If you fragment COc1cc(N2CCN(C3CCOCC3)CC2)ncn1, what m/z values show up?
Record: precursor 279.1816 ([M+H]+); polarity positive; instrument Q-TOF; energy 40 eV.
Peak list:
67.054 4
109.076 13
111.056 100
126.067 3
128.107 9
137.071 23
138.070 3
150.067 3
152.082 100
178.098 36
180.114 3
195.125 6
Collision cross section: 166.7
